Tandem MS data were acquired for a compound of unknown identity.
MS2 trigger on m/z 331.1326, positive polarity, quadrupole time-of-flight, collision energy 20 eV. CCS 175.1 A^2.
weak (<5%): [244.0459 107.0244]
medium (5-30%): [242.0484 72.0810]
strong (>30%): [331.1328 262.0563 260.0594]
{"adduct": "[M+H]+", "formula": "C17H19ClN4O", "smiles": "c1(Cl)ccccc1C(CNC(=O)c1cnccn1)N1CCCC1"}
